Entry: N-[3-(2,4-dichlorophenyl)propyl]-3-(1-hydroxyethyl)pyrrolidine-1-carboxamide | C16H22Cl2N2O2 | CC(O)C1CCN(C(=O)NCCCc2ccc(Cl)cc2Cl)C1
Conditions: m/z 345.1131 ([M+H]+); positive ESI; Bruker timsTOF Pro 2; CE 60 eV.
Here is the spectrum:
tall at m/z 68.050 [C4H6N+]; 69.070 [C5H9+]; 98.097 [C6H12N+]; 158.977 [C7H5Cl2+].
medium at m/z 69.058 [C4H7N+]; 70.065 [C4H8N+]; 79.054 [C6H7+]; 81.070 [C6H9+]; 96.081 [C6H10N+]; 116.107 [C6H14NO+].
Collision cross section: 173.9
